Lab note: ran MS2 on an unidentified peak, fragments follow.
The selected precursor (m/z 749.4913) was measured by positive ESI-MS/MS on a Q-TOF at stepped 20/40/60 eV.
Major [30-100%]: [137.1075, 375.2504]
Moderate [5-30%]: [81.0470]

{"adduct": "[2M+H]+", "formula": "C19H30N6O2", "groups": "tertiary amine; urea; piperazine; pyrazole", "smiles": "Cc1noc(C)c1CNC(=O)N1CCN(Cc2cnn(C(C)(C)C)c2)CC1", "name": "4-[(1-tert-butyl-1H-pyrazol-4-yl)methyl]-N-[(3,5-dimethyl-1,2-oxazol-4-yl)methyl]piperazine-1-carboxamide"}
